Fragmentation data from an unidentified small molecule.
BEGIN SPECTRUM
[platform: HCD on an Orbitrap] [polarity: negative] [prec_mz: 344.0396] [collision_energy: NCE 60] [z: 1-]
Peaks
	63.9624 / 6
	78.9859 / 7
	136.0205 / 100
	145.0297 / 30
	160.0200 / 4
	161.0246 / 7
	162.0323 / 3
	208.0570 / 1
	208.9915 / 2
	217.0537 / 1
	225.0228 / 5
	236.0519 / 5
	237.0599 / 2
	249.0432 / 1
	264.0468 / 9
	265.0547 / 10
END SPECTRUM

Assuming [M-H]-, subtracting the adduct gives 344.0396 + 1.0073 = 345.0469 Da for the neutral.
5 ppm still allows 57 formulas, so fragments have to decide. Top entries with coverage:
C17H12FNO4S -0.7 ppm, 100%
C8H14F2N5O4PS -1.0 ppm, 100%
C9H14ClF2N5O3S -1.5 ppm, 97%
C12H13ClFN5O2S +1.8 ppm, 99%
C11H13FN5O3PS +2.3 ppm, 99%
Equal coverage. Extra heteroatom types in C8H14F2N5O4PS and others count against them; C17H12FNO4S stands (-0.7 ppm, RDBE 12).
Explaining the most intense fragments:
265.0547 C16H8FNO2-, loss of CH3O2S
264.0468 C16H7FNO2-, loss of CH4O2S
236.0519 C15H7FNO-, loss of C2H4O3S
145.0297 C9H5O2-, loss of C8H6FNO2S
136.0205 C7H3FNO-, loss of C10H8O3S
78.9859 CH3O2S-, loss of C16H8FNO2
63.9624 O2S-, loss of C17H11FNO2
Structural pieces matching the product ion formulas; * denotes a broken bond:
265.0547 *c1ccc(Oc2cc(F)cc(C#N)c2)c2c1C(=O)CC2
264.0468 *c1ccc(Oc2cc(F)cc(C#N)c2)c2c1C(=O)CC2
145.0297 *Oc1ccc(*)c2c1CCC2=O
136.0205 *Oc1cc(F)cc(C#N)c1
The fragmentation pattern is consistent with CS(=O)(=O)c1ccc(Oc2cc(F)cc(C#N)c2)c2c1C(=O)CC2, formula C17H12FNO4S.
